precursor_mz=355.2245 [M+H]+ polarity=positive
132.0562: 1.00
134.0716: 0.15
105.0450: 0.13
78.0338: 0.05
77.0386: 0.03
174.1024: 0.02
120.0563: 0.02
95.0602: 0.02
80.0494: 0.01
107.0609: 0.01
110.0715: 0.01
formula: C19H26N6O
smiles: CC(C)n1ncc2cc(CNC3CCCOC3c3cnn(C)c3)cnc21
instrument: Bruker timsTOF Pro 2
collision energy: 60 eV
ccs: 190.3
